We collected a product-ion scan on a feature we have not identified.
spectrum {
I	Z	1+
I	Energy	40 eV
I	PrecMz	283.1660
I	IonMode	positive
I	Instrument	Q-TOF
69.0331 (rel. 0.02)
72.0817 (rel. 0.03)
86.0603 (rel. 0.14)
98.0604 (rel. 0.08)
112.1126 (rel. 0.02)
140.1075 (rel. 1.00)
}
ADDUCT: [M+H]+
FORMULA: C14H22N2O4
SMILES: CC(C)C(C(=O)N1CCC(C(=O)O)C1)N1CCCC1=O
